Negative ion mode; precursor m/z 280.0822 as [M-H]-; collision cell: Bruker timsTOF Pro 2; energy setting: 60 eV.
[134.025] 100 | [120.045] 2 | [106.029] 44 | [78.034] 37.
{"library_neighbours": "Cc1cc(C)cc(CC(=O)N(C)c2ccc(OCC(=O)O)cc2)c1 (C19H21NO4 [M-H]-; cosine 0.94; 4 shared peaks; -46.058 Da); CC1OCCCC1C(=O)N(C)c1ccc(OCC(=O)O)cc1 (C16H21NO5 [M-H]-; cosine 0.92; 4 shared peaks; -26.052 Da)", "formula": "C13H15NO6", "fragments": "134.025 C7H4NO2-, 106.029 C6H4NO-", "groups": "carboxylic acid, amide, methoxy, benzene ring", "smiles": "c1cc(OC)cc(C(=O)O)c1NC(=O)C1COCCO1", "name": "2-(1,4-dioxane-2-amido)-5-methoxybenzoic acid"}
